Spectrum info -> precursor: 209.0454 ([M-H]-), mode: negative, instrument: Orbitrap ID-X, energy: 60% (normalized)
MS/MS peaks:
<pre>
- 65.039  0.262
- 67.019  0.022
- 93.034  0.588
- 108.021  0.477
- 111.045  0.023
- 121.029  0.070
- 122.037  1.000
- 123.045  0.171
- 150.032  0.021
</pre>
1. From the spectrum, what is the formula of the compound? C10H10O5
2. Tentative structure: CC1OC(=O)c2c(O)ccc(O)c2C1O
3. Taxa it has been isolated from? Paraconiothyrium sporulosum
